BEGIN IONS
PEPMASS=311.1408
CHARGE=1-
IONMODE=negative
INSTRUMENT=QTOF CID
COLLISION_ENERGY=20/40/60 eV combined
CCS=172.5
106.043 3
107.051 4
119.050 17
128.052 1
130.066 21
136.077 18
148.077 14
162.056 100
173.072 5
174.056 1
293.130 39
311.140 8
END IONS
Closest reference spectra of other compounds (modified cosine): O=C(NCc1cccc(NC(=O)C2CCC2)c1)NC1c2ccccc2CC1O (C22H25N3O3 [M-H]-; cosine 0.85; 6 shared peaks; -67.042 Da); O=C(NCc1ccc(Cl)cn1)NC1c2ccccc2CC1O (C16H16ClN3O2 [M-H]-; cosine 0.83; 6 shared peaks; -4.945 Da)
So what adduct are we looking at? [M-H]-
Which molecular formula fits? C18H20N2O3
Key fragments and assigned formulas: 293.130 C18H17N2O2-, 173.072 C10H9N2O-, 162.056 C9H8NO2-, 148.077 C9H10NO-, 136.077 C8H10NO-, 130.066 C9H8N-, 119.050 C8H7O-, 107.051 C7H7O-
Losses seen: H2O (water) to 293.130
Please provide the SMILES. O=C(NCCc1cccc(O)c1)NC1c2ccccc2CC1O
